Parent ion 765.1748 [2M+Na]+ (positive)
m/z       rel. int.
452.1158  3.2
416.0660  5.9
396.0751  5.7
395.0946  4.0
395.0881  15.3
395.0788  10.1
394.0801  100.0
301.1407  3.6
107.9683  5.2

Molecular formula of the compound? C18H17N3O4S. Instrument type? Bruker timsTOF Pro 2. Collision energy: 40 eV. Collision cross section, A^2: 263.9.
